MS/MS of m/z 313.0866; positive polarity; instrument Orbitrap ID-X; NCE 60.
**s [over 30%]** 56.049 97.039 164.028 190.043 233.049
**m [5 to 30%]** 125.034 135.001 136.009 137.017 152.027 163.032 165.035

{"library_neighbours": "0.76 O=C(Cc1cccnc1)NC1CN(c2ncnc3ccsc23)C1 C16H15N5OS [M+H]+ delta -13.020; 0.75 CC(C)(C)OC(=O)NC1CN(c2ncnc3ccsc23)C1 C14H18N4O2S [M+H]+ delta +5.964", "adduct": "[M+H]+", "neutral_mass": "312.0793", "formula": "C14H12N6OS", "fragments": "233.049 C10H9N4OS+, 190.043 C9H8N3S+, 164.028 C7H6N3S+, 97.039 C4H5N2O+, 56.049 C3H6N+", "smiles": "O=C(NC1CN(c2ncnc3ccsc23)C1)c1cnccn1"}
